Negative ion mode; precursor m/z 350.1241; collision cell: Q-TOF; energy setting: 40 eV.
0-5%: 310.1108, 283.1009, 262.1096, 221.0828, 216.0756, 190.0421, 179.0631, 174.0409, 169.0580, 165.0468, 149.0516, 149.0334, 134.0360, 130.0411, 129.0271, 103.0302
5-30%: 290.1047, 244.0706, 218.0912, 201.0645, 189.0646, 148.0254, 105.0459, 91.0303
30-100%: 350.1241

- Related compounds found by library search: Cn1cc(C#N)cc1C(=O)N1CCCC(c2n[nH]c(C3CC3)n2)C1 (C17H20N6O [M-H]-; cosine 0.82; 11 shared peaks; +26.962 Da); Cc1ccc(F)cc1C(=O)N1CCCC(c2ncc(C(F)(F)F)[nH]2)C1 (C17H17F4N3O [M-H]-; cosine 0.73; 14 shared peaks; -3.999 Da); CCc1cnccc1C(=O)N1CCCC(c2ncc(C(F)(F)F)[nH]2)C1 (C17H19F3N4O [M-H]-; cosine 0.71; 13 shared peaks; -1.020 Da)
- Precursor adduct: [M-H]-
- Which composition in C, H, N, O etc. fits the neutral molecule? C16H16F3N5O
- Peak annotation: 244.0706 C10H9F3N3O-, 201.0645 C9H8F3N2-, 105.0459 C6H5N2-
- Molecular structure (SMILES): Cn1cc(C#N)cc1C(=O)N1CCCC(c2ncc(C(F)(F)F)[nH]2)C1
